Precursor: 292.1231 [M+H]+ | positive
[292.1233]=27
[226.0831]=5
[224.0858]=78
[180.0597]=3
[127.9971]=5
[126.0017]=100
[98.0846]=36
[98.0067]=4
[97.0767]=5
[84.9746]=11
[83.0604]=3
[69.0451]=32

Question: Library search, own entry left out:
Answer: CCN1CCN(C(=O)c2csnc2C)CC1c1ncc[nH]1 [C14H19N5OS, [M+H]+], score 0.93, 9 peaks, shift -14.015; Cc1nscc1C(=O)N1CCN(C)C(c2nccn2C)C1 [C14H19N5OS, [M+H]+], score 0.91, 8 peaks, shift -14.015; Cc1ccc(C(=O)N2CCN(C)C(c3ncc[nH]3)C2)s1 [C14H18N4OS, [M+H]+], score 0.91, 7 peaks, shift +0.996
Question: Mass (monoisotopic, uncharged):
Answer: 291.1154
Question: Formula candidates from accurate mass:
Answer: C13H17N5OS (+1.5 ppm), C10H18FN5O2S (-2.4 ppm), C8H17F4N5S (+6.0 ppm), C15H18ClN3O (+6.8 ppm); 26 CHNOPSFCl formulas within 10 ppm
Question: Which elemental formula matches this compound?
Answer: C13H17N5OS
Question: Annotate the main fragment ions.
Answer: 224.0858 C10H14N3OS+; 126.0017 C5H4NOS+; 98.0846 C5H10N2+; 98.0067 C4H4NS+; 97.0767 C5H9N2+; 69.0451 C3H5N2+
Question: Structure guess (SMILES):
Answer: Cc1nscc1C(=O)N1CCN(C)C(c2ncc[nH]2)C1
Question: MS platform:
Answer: Bruker timsTOF Pro 2
Question: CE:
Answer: stepped 20/40/60 eV
Question: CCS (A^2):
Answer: 163.6
